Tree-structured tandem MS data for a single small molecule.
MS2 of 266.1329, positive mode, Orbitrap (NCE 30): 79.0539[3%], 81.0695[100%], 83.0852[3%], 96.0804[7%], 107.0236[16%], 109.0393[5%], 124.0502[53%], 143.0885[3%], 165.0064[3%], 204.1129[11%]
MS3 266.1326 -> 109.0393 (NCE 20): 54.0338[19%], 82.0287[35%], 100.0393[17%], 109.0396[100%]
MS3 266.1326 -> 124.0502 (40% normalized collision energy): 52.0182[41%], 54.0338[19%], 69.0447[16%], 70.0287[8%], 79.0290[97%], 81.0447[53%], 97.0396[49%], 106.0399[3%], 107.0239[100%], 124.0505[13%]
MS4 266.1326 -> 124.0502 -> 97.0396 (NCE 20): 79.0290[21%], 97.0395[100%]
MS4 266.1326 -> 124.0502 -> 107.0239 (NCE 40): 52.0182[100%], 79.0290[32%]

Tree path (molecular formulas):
C13H20N3OS+ -(C8H15NS)-> C5H5N2O+
C13H20N3OS+ -(C8H14S)-> C5H6N3O+ -(CHN)-> C4H5N2O+
C13H20N3OS+ -(C8H14S)-> C5H6N3O+ -(H3N)-> C5H3N2O+
Q: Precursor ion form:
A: [M+H]+
Q: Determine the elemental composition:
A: C13H19N3OS
Q: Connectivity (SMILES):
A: CCSC1CCCC(NC(=O)c2cncnc2)C1
